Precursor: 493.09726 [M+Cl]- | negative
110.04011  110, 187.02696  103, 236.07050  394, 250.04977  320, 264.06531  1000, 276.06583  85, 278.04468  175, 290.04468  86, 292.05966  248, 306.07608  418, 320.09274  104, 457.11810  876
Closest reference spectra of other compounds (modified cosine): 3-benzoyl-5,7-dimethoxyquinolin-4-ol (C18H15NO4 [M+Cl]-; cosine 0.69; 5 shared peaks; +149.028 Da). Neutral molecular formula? C26H19FN2O5. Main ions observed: 320.09274 C19H14NO4-, 306.07608 C18H12NO4-, 278.04468 C16H8NO4-. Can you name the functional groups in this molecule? amide; ketone; benzene ring; pyridine; aryl fluoride. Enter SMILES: O=C(c1ccccc1)c1cn(CC(=O)Nc2ccc(F)cc2)c2cc3c(cc2c1=O)OCCO3. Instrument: Orbitrap ID-X. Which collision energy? NCE 15/20/60 merged.
